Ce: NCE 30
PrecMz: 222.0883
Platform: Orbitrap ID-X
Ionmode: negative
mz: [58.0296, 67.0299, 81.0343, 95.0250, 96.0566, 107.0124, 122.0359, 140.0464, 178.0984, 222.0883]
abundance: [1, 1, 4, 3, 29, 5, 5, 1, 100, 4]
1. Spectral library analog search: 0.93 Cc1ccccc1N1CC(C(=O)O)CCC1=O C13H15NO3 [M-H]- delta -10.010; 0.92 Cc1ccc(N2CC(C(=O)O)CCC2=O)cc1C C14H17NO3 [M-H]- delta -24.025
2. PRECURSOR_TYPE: [M-H]-
3. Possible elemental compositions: C8H15F2N3S (+0.5 ppm), C10H13N3O3 (-0.5 ppm), C5H14ClN7O (+3.3 ppm)
4. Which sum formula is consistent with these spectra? C10H13N3O3
5. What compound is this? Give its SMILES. Cn1cc(N2CC(C(=O)O)CCC2=O)cn1
